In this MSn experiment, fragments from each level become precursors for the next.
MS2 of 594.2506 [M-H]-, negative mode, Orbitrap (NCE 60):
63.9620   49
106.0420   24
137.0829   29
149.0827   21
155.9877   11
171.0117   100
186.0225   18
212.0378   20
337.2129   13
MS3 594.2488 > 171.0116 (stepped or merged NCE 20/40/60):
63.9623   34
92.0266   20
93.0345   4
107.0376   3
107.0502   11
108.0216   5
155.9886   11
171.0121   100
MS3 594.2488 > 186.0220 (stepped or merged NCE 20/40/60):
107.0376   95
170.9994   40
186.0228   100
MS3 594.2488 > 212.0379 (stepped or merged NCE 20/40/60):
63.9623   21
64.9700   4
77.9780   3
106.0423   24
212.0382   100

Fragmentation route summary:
C29H36N7O5S- -(C22H29N7O2)-> C7H7O3S-
C29H36N7O5S- -(C22H28N6O2)-> C7H8NO3S-
C29H36N7O5S- -(C20H26N6O2)-> C9H10NO3S-
Formula: C29H37N7O5S
Smiles: COc1ccc(S(=O)(=O)NC(CNc2nc(C)nc(N3CCC(c4ccc5c(n4)NCCC5)CC3)c2C)C(=O)O)cc1
